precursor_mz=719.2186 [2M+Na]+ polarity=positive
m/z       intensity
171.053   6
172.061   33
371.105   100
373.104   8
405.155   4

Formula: C17H20N2O4S
Fragments: 171.053 C8H8N2NaO+
Groups: amide, methoxy, aniline nitrogen, sulfonamide, benzene ring
Smiles: COc1cc(C)c(S(=O)(=O)N(C)c2ccccc2C(N)=O)c(C)c1
Name: 2-(N-methyl-4-methoxy-2,6-dimethylbenzenesulfonamido)benzamide
Instrument: Bruker timsTOF Pro 2
Collision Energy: stepped 20/40/60 eV
Ccs: 261.1
